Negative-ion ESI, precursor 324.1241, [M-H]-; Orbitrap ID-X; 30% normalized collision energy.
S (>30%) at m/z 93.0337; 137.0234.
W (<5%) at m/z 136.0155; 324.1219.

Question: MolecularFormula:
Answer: C19H19NO4
Question: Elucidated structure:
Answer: O=C(O)c1ccc(OCCNC(=O)C2CCc3ccccc32)cc1
